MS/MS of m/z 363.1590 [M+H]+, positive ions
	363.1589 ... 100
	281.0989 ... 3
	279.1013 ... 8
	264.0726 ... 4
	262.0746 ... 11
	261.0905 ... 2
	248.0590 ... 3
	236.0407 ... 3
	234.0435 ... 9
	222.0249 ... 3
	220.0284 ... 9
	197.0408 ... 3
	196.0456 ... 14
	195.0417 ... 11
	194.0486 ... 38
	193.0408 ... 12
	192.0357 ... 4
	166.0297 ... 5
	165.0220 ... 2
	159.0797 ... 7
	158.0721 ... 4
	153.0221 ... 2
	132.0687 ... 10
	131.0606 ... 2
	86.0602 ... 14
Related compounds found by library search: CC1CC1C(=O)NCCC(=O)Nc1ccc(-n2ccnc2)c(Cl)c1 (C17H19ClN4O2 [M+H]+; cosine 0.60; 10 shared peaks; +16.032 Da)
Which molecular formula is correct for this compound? C18H23ClN4O2
Resolved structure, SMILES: CC(C)(C)C(=O)NCCCC(=O)Nc1ccc(-n2ccnc2)c(Cl)c1
Identify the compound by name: N-[3-chloro-4-(1H-imidazol-1-yl)phenyl]-4-(2,2-dimethylpropanamido)butanamide
Instrument: Bruker timsTOF Pro 2
CE: 20/40/60 eV combined
Collision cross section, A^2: 198.9
